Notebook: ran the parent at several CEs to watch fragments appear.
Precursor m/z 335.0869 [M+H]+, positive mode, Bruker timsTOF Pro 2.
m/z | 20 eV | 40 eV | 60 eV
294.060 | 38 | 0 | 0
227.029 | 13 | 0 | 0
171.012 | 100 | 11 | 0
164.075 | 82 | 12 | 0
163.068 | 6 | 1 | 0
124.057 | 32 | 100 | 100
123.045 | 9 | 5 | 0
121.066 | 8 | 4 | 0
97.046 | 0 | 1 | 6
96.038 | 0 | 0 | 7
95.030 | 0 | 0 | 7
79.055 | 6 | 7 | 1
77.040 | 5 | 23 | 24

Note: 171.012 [C7H7O3S+] is the top peak at low CE, replaced by 124.057 [C7H7FN+] once the energy is high.
1. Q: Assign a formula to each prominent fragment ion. 294.060 C14H13FNO3S+, 227.029 C9H8FN2O2S+, 171.012 C7H7O3S+, 124.057 C7H7FN+
2. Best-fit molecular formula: C16H15FN2O3S
3. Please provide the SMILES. COc1ccccc1S(=O)(=O)N(CCC#N)c1ccc(F)cc1
